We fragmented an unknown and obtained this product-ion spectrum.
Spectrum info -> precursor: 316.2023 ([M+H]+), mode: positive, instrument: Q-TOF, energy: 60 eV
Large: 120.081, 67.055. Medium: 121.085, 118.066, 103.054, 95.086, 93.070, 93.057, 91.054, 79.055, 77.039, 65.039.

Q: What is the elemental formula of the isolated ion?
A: C18H26N3O2+
Q: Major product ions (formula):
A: 120.081 C8H10N+, 103.054 C8H7+, 95.086 C7H11+, 93.070 C7H9+, 67.055 C5H7+
Q: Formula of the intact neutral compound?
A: C18H25N3O2
Q: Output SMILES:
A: CC(=O)Nc1ccc(CCNC(=O)NC(C2CC2)C2CC2)cc1
